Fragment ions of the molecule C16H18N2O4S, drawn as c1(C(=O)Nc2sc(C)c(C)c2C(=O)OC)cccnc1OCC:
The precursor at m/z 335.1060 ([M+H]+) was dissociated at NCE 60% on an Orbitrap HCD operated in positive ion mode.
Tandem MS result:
up to 5%: 80.049 [C5H6N+],122.060 [C7H8NO+],124.039 [C6H6NO2+],126.037 [C6H8NS+],275.050
5 to 30%: 112.039,150.055 [C8H8NO2+],168.066
over 30%: 122.023 [C6H4NO2+],140.034,154.032 [C7H8NOS+]
